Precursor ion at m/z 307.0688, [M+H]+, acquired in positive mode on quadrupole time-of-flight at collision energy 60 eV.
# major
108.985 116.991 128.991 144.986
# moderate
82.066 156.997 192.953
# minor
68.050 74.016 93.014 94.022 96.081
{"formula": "C12H16ClFN2O2S", "name": "{[1-(4-chloro-2-fluorobenzenesulfonyl)pyrrolidin-3-yl]methyl}(methyl)amine", "smiles": "CNCC1CCN(S(=O)(=O)c2ccc(Cl)cc2F)C1"}
